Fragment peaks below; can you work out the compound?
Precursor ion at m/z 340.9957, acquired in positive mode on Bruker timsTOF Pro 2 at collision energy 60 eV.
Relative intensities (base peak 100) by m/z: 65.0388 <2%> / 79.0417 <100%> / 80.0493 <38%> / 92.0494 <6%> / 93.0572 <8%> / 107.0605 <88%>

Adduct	[M+H]+
Precursor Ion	C13H14BrN2O2S+
Fragments	107.0605 C6H7N2+; 80.0493 C5H6N+; 79.0417 C5H5N+
Formula	C13H13BrN2O2S
Smiles	Cc1cc(Br)cc(S(=O)(=O)NCc2cccnc2)c1
